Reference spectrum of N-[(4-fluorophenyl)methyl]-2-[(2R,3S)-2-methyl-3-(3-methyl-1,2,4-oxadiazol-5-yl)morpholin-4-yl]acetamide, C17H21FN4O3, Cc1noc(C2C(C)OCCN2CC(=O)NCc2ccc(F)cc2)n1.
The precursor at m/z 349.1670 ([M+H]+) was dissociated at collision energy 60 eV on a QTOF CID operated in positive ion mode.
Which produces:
#mass/charge	Relative
84.045	0.13
99.068	0.10
109.045	0.16
112.076	1.00
